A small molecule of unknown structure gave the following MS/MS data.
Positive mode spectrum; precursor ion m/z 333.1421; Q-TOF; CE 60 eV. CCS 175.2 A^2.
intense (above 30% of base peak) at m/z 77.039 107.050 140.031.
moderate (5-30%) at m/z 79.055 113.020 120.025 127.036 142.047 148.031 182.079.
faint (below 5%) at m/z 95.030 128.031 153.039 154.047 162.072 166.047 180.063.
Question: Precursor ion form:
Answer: [M+H]+
Question: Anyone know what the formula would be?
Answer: C18H18F2N2O2
Question: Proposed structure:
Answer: O=C(Cc1ccccc1O)NC1CCN(c2ccc(F)cc2F)C1
